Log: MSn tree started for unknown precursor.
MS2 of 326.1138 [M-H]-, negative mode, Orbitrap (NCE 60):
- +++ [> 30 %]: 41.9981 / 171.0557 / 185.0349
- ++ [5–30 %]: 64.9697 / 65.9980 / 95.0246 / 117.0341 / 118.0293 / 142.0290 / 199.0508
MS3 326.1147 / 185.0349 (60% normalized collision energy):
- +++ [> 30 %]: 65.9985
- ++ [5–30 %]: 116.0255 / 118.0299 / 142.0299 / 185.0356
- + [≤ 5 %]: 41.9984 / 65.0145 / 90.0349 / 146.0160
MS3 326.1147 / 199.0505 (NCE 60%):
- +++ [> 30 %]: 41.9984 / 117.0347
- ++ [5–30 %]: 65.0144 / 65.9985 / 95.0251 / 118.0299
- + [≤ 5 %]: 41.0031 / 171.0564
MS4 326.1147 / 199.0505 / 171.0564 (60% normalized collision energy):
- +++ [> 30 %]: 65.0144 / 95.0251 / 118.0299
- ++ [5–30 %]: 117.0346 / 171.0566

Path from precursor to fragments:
C17H16N3O4-, minus C7H11NO2 gives C10H5N2O2-
C17H16N3O4-, minus C6H9NO2 gives C11H7N2O2-, minus CO gives C10H7N2O-
Give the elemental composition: C17H17N3O4. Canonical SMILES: O=C(Cn1cnc2c(oc3ccccc32)c1=O)NC1CCOCC1.
